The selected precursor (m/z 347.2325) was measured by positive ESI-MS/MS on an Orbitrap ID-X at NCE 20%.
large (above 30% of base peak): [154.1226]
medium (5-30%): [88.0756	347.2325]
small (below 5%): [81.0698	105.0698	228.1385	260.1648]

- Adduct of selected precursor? [M+H]+
- Which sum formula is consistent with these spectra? C20H30N2O3
- Formula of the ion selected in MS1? C20H31N2O3+
- Which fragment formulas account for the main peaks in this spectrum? 228.1385 C15H18NO+; 154.1226 C9H16NO+; 88.0756 C4H10NO+
- Structure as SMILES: COCc1cccc(CNC(=O)CC2(N3CCOCC3)CCCC2)c1
